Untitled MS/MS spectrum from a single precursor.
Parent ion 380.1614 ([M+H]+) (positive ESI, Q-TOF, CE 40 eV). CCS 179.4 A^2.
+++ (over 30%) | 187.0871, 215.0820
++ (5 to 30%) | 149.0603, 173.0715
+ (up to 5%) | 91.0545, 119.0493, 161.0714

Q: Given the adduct [M+H]+, what is the neutral mass? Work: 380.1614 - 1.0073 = 379.1541 Da.
We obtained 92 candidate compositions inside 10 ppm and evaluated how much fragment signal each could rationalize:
C18H22FN3O5 -0.6 ppm, 100%
C14H21N9O2S +0.6 ppm, 100%
C21H21N3O4 +2.4 ppm, 100%
Coverage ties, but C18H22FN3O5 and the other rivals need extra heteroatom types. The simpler C21H21N3O4 is right (+2.4 ppm; RDBE 13).
Formulas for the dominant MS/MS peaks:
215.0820 C12H11N2O2+, loss of C9H11NO2
187.0871 C11H11N2O+, loss of C10H11NO3
173.0715 C10H9N2O+, loss of C11H13NO3
149.0603 C9H9O2+, loss of C12H13N3O2
119.0493 C8H7O+, loss of C13H15N3O3
Identified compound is N-[2-(1,3-dioxaindan-5-yl)ethyl]-4-(4-oxo-3,4-dihydroquinazolin-2-yl)butanamide; C21H21N3O4; O=C(CCCc1nc2ccccc2c(=O)[nH]1)NCCc1ccc2c(c1)OCO2
